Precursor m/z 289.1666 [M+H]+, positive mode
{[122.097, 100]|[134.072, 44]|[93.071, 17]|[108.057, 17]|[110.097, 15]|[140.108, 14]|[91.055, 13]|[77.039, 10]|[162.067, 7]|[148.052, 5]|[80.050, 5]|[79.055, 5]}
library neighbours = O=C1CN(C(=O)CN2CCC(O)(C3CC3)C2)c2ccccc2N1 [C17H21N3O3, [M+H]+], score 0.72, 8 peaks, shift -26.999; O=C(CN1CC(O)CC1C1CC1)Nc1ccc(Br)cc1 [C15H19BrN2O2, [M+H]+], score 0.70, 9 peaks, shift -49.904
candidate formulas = C7H22ClFN8O (+1.4 ppm), C15H20N4O2 (+2.4 ppm), C14H24O6 (+7.1 ppm); 15 CHNOPSFCl formulas within 10 ppm
formula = C15H20N4O2
smiles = Cn1cc(-c2cc(CN3CCC(O)(C4CC4)C3)on2)cn1
name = 3-cyclopropyl-1-{[3-(1-methyl-1H-pyrazol-4-yl)-1,2-oxazol-5-yl]methyl}pyrrolidin-3-ol
instrument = Bruker timsTOF Pro 2
collision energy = 40 eV
ccs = 176.0
